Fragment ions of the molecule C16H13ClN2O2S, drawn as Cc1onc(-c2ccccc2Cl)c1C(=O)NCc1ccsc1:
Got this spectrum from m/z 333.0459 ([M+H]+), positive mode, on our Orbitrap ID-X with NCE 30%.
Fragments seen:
big peaks (over 30%):
97.0102 [C5H5S+], 178.0051 [C9H5ClNO+], 220.0159 [C11H7ClNO2+]
mid-size peaks (5 to 30%):
110.9895
small peaks (up to 5%):
79.0208, 203.0697
